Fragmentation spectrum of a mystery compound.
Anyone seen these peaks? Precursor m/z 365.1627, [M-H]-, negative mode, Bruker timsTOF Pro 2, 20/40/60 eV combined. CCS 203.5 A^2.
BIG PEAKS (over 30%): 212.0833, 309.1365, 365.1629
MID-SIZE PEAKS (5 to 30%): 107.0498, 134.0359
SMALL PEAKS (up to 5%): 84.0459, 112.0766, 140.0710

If [M-H]- is correct, the neutral compound is 365.1627 + 1.0073 = 366.1700 Da.
The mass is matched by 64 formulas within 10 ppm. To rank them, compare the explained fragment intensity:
C13H22N10OS +0.3 ppm, 100%
C20H22N4O3 +2.1 ppm, 100%
C10H20F6N8 -4.2 ppm, 100%
Equally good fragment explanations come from C20H22N4O3 and C10H20F6N8. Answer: C20H22N4O3, with +2.1 ppm error and RDBE 12.
Assigned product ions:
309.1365 C17H17N4O2-, loss of C3H4O
212.0833 C12H10N3O-, loss of C8H11NO2
134.0359 C6H4N3O-, loss of C14H17NO2
107.0498 C7H7O-, loss of C13H14N4O2
Possible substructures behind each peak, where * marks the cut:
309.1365 *N1CCC(C(=O)Nc2ccc(NC(=O)c3ccccc3)nc2)C1
212.0833 *Nc1ccc(NC(=O)c2ccccc2)nc1
107.0498 *C(=O)c1ccccc1
Structure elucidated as CCC(=O)N1CCC(C(=O)Nc2ccc(NC(=O)c3ccccc3)nc2)C1; its formula is C20H22N4O3.
Mirror-image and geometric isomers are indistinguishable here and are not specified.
